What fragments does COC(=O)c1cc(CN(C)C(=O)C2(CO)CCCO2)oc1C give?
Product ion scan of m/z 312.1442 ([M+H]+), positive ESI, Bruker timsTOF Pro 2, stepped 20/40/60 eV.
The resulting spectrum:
153.056:999[C8H9O3+] 121.029:764[C7H5O2+] 101.061:176[C5H9O2+] 160.098:91[C7H14NO3+] 93.034:84[C6H5O+] 172.098:80[C8H14NO3+]
